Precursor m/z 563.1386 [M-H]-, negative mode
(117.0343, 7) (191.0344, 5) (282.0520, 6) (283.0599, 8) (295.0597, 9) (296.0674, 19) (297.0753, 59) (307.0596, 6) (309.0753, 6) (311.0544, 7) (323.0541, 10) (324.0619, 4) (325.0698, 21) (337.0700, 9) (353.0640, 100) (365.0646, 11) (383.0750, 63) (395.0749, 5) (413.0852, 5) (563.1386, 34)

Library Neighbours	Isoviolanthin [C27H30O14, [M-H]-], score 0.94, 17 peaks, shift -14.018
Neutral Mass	564.1479
Formula	C26H28O14
Fragments	383.0750 C20H15O8-; 353.0640 C19H13O7-; 325.0698 C18H13O6-; 297.0753 C17H13O5-; 296.0674 C17H12O5-
Np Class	Shikimates and Phenylpropanoids / Flavonoids / Flavones
Smiles	O=c1cc(-c2ccc(O)cc2)oc2c(C3OCC(O)C(O)C3O)c(O)c(C3OC(CO)C(O)C(O)C3O)c(O)c12
Name	Schaftoside
Reported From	Passiflora incarnata, Vitex polygama, among others
Instrument	Orbitrap ID-X
Collision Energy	merged NCE 20/45/60
